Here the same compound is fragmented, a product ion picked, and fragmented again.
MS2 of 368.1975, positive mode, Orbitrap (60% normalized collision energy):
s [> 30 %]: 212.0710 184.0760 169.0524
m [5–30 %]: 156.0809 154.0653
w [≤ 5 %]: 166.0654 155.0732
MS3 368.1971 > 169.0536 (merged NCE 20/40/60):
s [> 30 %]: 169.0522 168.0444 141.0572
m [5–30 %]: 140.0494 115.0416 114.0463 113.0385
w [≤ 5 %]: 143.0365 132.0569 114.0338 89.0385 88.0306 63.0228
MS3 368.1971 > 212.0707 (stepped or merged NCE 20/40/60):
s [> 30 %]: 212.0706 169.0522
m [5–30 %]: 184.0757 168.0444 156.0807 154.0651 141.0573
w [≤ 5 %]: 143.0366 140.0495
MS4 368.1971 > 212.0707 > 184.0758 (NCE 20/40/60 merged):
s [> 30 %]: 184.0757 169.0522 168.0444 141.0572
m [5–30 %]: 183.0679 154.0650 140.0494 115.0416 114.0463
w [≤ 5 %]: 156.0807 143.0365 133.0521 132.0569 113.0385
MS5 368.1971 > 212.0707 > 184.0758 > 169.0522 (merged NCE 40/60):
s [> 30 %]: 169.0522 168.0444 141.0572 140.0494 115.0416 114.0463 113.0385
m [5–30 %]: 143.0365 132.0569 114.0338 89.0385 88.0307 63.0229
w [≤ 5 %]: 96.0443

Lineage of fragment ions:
C21H26N3O3+ -(C8H16N2O)-> C13H10NO2+ -(CO)-> C12H10NO+ -(CH3)-> C11H7NO+
1. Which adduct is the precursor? [M+H]+
2. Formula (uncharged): C21H25N3O3
3. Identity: N-{1-[4-methoxy-3-(pyridin-2-yl)benzoyl]piperidin-4-yl}-N-methylacetamide
4. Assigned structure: COc1ccc(C(=O)N2CCC(N(C)C(C)=O)CC2)cc1-c1ccccn1
